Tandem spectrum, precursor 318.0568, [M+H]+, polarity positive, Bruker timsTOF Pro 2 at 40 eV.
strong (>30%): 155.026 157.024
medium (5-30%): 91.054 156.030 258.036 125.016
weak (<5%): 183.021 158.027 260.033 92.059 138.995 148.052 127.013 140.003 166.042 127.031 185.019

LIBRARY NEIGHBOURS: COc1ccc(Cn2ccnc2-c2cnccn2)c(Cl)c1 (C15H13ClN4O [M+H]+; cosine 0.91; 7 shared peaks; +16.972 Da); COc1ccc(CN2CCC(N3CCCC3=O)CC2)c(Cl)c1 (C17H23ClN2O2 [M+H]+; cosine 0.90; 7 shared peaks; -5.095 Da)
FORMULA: C13H16ClNO4S
GROUPS: ester; sulfone; methoxy; tertiary amine; benzene ring; aryl chloride
SMILES: C(=O)(OC)C(c1cccc(Cl)c1)N1CCS(=O)(=O)CC1
